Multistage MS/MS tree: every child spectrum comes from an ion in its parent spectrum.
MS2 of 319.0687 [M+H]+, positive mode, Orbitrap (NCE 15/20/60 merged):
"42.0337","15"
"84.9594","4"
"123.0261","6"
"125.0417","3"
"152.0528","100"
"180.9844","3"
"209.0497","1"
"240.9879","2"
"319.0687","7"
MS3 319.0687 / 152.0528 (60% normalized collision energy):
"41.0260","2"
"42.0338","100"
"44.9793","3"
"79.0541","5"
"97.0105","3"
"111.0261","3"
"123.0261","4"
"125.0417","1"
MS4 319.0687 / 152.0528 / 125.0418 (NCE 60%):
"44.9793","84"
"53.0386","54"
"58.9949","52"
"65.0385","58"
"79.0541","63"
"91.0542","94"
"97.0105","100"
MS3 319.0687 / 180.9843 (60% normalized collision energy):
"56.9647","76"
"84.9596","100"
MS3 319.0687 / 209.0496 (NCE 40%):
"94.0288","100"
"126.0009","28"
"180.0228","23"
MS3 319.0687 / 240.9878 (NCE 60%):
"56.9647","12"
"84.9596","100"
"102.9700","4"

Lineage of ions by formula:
C14H15N4OS2+, minus C6H5N3OS gives C8H10NS+, minus CHN gives C7H9S+
C14H15N4OS2+, minus C6H6S gives C8H9N4OS+
Q: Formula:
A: C14H14N4OS2
Q: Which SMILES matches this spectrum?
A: Cc1cc(=O)n2nc(CN3CCc4sccc4C3)sc2n1
